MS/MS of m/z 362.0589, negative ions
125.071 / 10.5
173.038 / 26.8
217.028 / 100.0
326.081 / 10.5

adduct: [M+Cl]-
candidate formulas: C10H19Cl2F4N3 (+0.9 ppm), C13H17N3O5S (+1.9 ppm), C14H19ClN3O2P (-2.6 ppm), C8H18ClN7O3S (+4.5 ppm), C14H10FN7O2 (+4.6 ppm); 35 CHNOPSFCl formulas within 5 ppm
formula: C13H17N3O5S
precursor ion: C13H17ClN3O5S-
name: (3,5-DIMETHYL-4-ISOXAZOLYL)METHYL 2-ETHYL-5-METHYL-2H-1,2,6-THIADIAZINE-4-CARBOXYLATE 1,1-DIOXIDE
smiles: CCN1C=C(C(=O)OCc2c(C)noc2C)C(C)=NS1(=O)=O
instrument: Orbitrap ID-X
collision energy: NCE 15%
